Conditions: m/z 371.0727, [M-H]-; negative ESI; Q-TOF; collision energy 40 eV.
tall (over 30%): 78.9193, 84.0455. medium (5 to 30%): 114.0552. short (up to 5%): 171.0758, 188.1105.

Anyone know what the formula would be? C14H21BrN4O3
Note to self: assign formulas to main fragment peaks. 114.0552 C5H8NO2-; 84.0455 C4H6NO-; 78.9193 Br-
What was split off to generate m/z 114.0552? C9H12BrN3O
Annotation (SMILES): c1(C(=O)NCC2(CO)COCCN2)cc(Br)cnc1N(C)C
Name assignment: 5-bromo-2-(dimethylamino)-N-{[3-(hydroxymethyl)morpholin-3-yl]methyl}pyridine-3-carboxamide
